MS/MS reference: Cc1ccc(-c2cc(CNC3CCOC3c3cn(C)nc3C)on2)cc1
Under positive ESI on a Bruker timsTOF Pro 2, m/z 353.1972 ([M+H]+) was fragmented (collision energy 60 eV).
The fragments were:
strong (>30%): 109.0769 118.0655
medium (5-30%): 91.0552 94.0662 97.0772 123.0927 144.0816 148.0875
CCS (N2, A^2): 180.5
